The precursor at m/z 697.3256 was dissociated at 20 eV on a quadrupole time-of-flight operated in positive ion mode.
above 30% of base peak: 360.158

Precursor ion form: [2M+Na]+
Which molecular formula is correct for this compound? C21H23NO3
What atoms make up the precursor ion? C42H46N2NaO6+
